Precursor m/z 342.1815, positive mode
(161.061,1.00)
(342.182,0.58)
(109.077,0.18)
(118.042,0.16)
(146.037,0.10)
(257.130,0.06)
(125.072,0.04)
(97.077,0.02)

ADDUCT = [M+H]+
FORMULA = C19H23N3O3
PRECURSOR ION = C19H24N3O3+
FRAGMENTS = 161.061 C10H9O2+; 125.072 C6H9N2O+; 109.077 C6H9N2+
RDBE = 10
SMILES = N(Cc1cc2cc(OC)ccc2o1)C1CCOC1c1cn(C)nc1C
INSTRUMENT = Bruker timsTOF Pro 2
COLLISION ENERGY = stepped 20/40/60 eV
CCS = 185.9
